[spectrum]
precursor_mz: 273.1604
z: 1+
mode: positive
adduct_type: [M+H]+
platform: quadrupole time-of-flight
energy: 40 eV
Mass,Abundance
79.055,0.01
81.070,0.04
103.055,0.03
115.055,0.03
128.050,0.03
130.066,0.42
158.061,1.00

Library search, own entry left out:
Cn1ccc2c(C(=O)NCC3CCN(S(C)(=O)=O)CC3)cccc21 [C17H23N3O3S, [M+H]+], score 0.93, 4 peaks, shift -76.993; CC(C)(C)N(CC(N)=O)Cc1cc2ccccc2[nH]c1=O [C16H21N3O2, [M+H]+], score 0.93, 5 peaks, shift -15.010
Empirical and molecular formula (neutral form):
C16H20N2O2
Top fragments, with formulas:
158.061 C10H8NO+, 130.066 C9H8N+, 128.050 C9H6N+, 81.070 C6H9+
Assigned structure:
OCC1(NCc2cc3ccccc3nc2O)CCCC1
What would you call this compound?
3-({[1-(hydroxymethyl)cyclopentyl]amino}methyl)quinolin-2-ol
